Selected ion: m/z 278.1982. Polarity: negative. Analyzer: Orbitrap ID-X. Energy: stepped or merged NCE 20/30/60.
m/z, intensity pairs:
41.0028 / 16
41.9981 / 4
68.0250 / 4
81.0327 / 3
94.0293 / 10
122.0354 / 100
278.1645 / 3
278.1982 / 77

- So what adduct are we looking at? [M-H]-
- Determine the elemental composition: C14H25N5O
- Any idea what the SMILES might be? CC(C)CC1CN(C)CCN1C(=O)CCc1cn[nH]n1
